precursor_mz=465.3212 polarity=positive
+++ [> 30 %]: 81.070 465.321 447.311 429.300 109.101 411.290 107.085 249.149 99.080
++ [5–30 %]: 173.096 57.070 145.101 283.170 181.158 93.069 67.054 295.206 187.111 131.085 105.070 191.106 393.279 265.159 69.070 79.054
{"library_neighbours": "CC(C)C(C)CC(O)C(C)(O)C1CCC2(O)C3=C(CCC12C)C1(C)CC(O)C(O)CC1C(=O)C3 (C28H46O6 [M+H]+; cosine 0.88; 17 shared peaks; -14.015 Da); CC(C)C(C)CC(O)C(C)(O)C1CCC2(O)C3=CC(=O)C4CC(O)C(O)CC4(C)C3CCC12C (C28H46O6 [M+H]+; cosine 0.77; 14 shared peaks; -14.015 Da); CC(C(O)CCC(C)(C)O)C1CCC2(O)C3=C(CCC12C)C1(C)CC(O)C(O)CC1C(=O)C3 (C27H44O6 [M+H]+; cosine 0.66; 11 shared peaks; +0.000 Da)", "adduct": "[M+H]+", "formula": "C27H44O6", "neutral_losses": "H2O (water) to 447.311; H4O2 (two waters) to 429.300", "diagnostic_ions": "57.070 = butyl cation", "class": "Lipids and lipid-like molecules / Steroids and steroid derivatives", "name": "Ponasterone A", "smiles": "CC(C)CCC(O)C(C)(O)C1CCC2(O)C3=CC(=O)C4CC(O)C(O)CC4(C)C3CCC12C", "instrument": "Orbitrap ID-X, MSn scans merged into one pseudo-MS2", "collision_energy": "stepped or merged NCE 20/30/40/60"}
